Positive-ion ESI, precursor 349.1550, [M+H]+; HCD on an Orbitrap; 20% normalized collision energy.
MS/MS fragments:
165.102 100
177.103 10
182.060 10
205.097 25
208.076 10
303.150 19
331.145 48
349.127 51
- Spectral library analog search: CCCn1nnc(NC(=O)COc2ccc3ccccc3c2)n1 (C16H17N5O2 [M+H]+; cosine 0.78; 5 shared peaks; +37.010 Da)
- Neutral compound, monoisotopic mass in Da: 348.1474
- Which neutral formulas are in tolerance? C21H20N2O3 (+1.0 ppm), C13H21F5N2O3 (+1.4 ppm), C11H26F2N4O2S2 (+3.4 ppm); 34 CHNOPSFCl formulas within 5 ppm
- Which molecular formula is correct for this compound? C21H20N2O3
